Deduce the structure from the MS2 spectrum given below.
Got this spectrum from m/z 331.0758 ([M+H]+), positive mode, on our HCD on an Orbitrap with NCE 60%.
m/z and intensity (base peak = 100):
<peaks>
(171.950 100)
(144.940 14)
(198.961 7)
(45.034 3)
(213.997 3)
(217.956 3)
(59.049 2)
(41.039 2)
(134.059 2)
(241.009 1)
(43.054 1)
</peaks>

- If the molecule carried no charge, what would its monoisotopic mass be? 330.0691
- Deduce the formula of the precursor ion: C12H20BrN4O2+
- List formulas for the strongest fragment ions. 198.961 C5H4BrN4+, 171.950 C4H3BrN3+, 45.034 C2H5O+
- Fragment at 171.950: C4H3BrN3+
- m/z 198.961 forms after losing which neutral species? C7H16O2
- Which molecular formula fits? C12H19BrN4O2
- Unsaturation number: 5
- Identify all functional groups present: amide, methoxy, aniline nitrogen, pyrimidine, aryl bromide
- Annotated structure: COCCCNC(=O)c1nc(NC(C)C)ncc1Br
